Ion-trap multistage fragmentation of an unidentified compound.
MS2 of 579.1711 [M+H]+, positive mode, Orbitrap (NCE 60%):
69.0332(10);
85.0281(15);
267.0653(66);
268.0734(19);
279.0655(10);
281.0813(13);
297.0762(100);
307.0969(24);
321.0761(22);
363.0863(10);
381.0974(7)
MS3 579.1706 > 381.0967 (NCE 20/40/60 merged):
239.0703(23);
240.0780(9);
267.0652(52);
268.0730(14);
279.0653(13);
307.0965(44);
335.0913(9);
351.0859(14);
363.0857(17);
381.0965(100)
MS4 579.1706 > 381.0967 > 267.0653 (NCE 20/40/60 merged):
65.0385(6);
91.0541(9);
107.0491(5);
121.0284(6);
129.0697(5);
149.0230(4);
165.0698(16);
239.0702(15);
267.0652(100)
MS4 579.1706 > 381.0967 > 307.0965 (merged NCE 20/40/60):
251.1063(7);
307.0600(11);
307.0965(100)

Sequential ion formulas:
C27H31O14+ -(C6H14O7)-> C21H17O7+ -(C5H6O3)-> C16H11O4+
Provide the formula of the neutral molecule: C27H30O14. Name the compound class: Phenylpropanoids and polyketides > Isoflavonoids. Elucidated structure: O=c1c(-c2ccc(OC3OC(CO)C(O)C(O)C3O)cc2)coc2c(C3OC(CO)C(O)C(O)C3O)c(O)ccc12.
